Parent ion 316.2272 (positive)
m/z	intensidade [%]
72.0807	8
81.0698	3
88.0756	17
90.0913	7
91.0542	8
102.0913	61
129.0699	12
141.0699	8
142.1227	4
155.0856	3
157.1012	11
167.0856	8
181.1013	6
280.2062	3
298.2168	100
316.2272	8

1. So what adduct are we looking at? [M+H]+
2. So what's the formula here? C20H29NO2
3. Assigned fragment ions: 298.2168 C20H28NO+; 157.1012 C12H13+; 129.0699 C10H9+; 102.0913 C5H12NO+; 88.0756 C4H10NO+
4. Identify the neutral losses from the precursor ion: H2O (water) to 298.2168
5. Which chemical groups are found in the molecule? alcohol; tertiary amine; benzene ring; alkyne
6. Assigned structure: CCN(CC#CCC(O)(c1ccccc1)C1CCCC1)CCO
7. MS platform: Orbitrap ID-X
8. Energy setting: 30% (normalized)
